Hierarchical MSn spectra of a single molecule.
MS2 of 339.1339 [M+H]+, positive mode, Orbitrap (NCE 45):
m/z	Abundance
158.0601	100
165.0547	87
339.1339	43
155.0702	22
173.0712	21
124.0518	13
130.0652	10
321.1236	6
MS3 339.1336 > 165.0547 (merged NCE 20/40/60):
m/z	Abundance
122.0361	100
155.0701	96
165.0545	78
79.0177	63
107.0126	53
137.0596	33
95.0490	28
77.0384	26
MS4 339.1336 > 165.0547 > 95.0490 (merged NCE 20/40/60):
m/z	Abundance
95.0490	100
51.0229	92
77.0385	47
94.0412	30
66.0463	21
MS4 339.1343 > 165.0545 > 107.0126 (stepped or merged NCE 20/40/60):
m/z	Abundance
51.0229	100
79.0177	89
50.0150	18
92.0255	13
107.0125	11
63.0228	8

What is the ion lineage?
C19H19N2O4+ -(C10H10N2O)-> C9H9O3+ -(C3H2O2)-> C6H7O+
C19H19N2O4+ -(C10H10N2O)-> C9H9O3+ -(C3H6O)-> C6H3O2+
FORMULA: C19H18N2O4
SMILES: c1cc(-c2ccoc2)ncc1CNC(=O)c1cc(OC)cc(OC)c1
